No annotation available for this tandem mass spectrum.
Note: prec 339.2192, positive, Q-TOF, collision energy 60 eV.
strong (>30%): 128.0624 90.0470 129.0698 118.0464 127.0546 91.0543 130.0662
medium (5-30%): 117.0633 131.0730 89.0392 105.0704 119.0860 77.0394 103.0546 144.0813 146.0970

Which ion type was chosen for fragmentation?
[M+H]+
Formula:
C20H26N4O
Write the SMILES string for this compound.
CCc1cc(CC)nc(N(C)Cc2ccc(C(=O)NC3CC3)cc2)n1
